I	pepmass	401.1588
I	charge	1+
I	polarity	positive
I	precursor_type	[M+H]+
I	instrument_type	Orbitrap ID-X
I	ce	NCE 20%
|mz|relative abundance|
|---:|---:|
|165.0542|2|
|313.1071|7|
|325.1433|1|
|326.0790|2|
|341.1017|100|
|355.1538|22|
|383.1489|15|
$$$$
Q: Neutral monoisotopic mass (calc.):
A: 400.1522
Q: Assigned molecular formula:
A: C22H24O7
Q: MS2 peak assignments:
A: 383.1489 C22H23O6+, 355.1538 C21H23O5+, 341.1017 C19H17O6+
Q: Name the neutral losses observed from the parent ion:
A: H2O (water) to 383.1489
Q: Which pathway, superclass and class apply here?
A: Shikimates and Phenylpropanoids / Lignans
Q: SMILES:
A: CC1CC2=CC(OC)=C(OC)C(=O)C23c2c(cc4c(c2OC)OCO4)C(O)C13C
Q: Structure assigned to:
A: Heteroclitin G
Q: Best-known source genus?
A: Kadsura
